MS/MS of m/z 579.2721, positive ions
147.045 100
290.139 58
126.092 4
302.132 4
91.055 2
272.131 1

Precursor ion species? [2M+H]+. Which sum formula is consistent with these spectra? C16H19NO4. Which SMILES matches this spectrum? CC(CN(C(=O)c1ccc2c(c1)CCO2)C1CC1)C(=O)O. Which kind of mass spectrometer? Bruker timsTOF Pro 2. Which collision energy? stepped 20/40/60 eV. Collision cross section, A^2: 230.0.
